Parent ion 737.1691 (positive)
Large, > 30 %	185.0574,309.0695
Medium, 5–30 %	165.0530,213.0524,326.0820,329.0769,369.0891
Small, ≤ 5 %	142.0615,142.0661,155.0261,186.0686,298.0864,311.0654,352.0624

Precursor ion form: [2M+H]+. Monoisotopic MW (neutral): 368.0806. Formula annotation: C17H15F3N2O2S. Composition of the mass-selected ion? C34H31F6N4O4S2+. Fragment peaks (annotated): 326.0820 C16H15F3NOS+; 309.0695 C17H13N2O2S+; 213.0524 C11H8F3O+; 185.0574 C10H8F3+. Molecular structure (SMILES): Cc1sc(C(N)=O)cc1NC(=O)C1(c2cccc(C(F)(F)F)c2)CC1. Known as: 5-methyl-4-{1-[3-(trifluoromethyl)phenyl]cyclopropaneamido}thiophene-2-carboxamide. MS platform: Bruker timsTOF Pro 2. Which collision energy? 60 eV. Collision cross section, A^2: 266.8.
